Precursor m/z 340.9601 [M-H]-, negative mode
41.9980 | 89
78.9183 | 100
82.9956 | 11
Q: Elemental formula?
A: C12H11BrN2O3S
Q: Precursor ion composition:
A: C12H10BrN2O3S-
Q: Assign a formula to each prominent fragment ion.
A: 82.9956 C4H3S-; 78.9183 Br-; 41.9980 CNO-
Q: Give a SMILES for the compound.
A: O=C(NCCNC(=O)c1cccs1)c1ccc(Br)o1
Q: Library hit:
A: 5-bromo-N-{2-[(2-thienylcarbonyl)amino]ethyl}-2-furamide
Q: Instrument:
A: Orbitrap ID-X
Q: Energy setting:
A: NCE 60
